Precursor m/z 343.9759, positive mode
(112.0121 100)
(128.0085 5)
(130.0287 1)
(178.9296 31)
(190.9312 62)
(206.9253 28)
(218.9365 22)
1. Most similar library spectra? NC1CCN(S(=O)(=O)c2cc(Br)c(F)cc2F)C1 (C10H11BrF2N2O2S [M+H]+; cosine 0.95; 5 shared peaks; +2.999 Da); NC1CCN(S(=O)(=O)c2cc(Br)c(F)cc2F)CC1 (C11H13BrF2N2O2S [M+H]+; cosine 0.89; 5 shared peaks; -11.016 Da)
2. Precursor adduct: [M+H]+
3. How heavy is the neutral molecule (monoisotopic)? 342.9689
4. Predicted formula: C10H12BrF2NO3S
5. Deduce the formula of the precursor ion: C10H13BrF2NO3S+
6. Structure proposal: c1(F)ccc(S(=O)(=O)N(C)C(C)CO)c(F)c1Br
7. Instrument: Bruker timsTOF Pro 2
8. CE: 60 eV
9. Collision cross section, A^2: 155.2
